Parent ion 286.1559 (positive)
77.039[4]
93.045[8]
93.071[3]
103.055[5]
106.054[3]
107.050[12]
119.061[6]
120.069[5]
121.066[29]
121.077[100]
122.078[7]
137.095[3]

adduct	[M+H]+
formula	C16H19N3O2
fragments	121.077 C7H9N2+; 121.066 C8H9O+; 107.050 C7H7O+
smiles	C(CC(=O)NC(C)c1nccnc1C)c1cccc(O)c1
instrument	Bruker timsTOF Pro 2
collision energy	40 eV
